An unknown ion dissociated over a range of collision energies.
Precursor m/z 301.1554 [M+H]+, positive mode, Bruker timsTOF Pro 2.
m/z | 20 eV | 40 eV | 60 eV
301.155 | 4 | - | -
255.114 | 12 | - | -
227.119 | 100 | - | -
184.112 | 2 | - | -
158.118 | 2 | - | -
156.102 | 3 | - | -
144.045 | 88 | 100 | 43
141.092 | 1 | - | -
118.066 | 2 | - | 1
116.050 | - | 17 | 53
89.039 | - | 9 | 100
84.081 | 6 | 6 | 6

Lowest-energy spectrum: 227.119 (C14H15N2O+) on top. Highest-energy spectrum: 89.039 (C7H5+) on top.
Which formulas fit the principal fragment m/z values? 255.114 C15H15N2O2+, 227.119 C14H15N2O+, 144.045 C9H6NO+, 116.050 C8H6N+, 89.039 C7H5+
Composition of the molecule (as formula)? C17H20N2O3
Structure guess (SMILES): CCOC(=O)C1(NC(=O)c2cc3ccccc3[nH]2)CCCC1
Chemical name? ethyl 1-(1H-indole-2-amido)cyclopentane-1-carboxylate
